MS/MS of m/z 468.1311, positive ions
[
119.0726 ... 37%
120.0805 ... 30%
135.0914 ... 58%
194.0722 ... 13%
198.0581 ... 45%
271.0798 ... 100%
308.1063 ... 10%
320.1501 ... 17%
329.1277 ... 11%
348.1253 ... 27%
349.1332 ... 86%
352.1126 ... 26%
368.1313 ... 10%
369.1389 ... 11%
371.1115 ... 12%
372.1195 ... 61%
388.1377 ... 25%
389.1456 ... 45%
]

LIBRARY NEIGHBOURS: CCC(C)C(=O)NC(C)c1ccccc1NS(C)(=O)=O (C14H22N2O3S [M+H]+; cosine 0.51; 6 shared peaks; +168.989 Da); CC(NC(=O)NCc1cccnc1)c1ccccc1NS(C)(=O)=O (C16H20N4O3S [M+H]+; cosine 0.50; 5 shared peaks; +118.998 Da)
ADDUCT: [M+H]+
NEUTRAL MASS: 467.1239
FORMULA: C20H20F3N5O3S
SMILES: CN(c1cccc(CNc2nc(Nc3ccc(O)cc3)ncc2C(F)(F)F)c1)S(C)(=O)=O
INSTRUMENT: Orbitrap ID-X
COLLISION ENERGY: 45% (normalized)
